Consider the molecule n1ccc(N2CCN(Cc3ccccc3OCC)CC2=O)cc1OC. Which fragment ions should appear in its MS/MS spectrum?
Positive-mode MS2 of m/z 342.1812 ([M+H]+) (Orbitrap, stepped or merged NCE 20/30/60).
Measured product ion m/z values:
135.0803	100
91.0539	45
107.0488	12
107.0853	11
109.0645	11
342.1805	7
119.0601	6
117.0697	3
79.0539	3
314.1873	2
115.0539	2
105.0695	2
